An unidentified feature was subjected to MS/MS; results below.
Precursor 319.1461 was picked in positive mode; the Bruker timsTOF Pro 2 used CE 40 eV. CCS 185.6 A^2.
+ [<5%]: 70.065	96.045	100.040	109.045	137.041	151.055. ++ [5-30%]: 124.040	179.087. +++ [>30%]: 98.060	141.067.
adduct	[M+H]+
formula	C17H19FN2O3
smiles	Cc1nc(C)c(C(=O)NC2CC(C)(C)Oc3cc(F)ccc32)o1
